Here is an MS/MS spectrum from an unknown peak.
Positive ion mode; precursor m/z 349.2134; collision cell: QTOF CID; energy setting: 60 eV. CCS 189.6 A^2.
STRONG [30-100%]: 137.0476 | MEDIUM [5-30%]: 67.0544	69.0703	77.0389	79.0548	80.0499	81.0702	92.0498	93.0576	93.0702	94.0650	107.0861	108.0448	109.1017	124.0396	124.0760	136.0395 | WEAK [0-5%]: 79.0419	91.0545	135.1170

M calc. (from [M+H]+): 349.2134 - 1.0073 = 348.2061 Da
Formula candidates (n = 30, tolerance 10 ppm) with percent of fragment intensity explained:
C12H28N8O2S +1.5 ppm, 97%
C19H28N2O4 +3.5 ppm, 100%
C13H29N6O3P +6.5 ppm, 97%
Selected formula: C19H28N2O4 (error +3.5 ppm, RDBE 7).
Diagnostic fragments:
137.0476 C7H7NO2+, loss of C12H22NO2
109.1017 C8H13+, loss of C11H16N2O4
108.0448 C6H6NO+, loss of C13H23NO3
93.0702 C7H9+, loss of C12H20N2O4
80.0499 C5H6N+, loss of C14H23NO4
79.0548 C6H7+, loss of C13H22N2O4
77.0389 C6H5+, loss of C13H24N2O4; phenyl
For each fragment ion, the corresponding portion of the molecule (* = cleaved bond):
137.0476 *Nc1ccc(OC)c(O*)c1
109.1017 *C(C)C1CCCCC1
93.0702 *C(*)C1CCCCC1
Conclusion: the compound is COc1ccc(NC(=O)CC(C)C2CCCCC2)cc1OCC(N)=O, formula C19H28N2O4.
